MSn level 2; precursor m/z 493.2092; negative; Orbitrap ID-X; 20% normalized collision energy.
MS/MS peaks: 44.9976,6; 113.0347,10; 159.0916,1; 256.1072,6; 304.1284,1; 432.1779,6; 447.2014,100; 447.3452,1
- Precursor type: [M+HCOO]-
- Monoisotopic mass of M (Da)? 448.2111
- Composition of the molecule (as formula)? C25H28N4O4
- Which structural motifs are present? amide; methoxy; benzene ring; indole
- SMILES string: COc1ccc(OC)c2c1cc(C(=O)NC(C)C(=O)NCCc1c[nH]c3ccccc13)n2C
